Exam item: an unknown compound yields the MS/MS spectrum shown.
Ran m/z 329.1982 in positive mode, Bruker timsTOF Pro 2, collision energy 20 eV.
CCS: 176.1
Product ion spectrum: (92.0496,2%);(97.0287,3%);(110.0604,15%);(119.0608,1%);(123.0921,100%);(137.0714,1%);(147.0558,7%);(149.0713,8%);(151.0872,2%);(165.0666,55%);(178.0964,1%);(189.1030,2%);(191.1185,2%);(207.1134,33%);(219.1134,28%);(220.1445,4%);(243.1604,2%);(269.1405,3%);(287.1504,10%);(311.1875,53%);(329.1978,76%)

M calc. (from [M+H]+): 329.1982 - 1.0073 = 328.1909 Da
Within 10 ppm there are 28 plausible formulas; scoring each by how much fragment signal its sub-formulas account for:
C15H25FN4O3 -0.4 ppm, 68%
C16H29N2O3P -2.0 ppm, 67%
C10H26ClFN8O +2.2 ppm, 54%
C18H24N4O2 +3.0 ppm, 99%
C15H28N4O2S -7.2 ppm, 68%
Selected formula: C18H24N4O2 (error +3.0 ppm, RDBE 9).
Fragment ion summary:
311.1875 C18H23N4O+, loss of water (H2O)
219.1134 C12H15N2O2+, loss of C6H10N2
207.1134 C11H15N2O2+, loss of C7H10N2
165.0666 C8H9N2O2+, loss of C10H16N2
123.0921 C7H11N2+, loss of C11H14N2O2
Structure: Cc1cccnc1N(C)C(=O)C1CCOC1c1ccnn1C(C)C (C18H24N4O2).
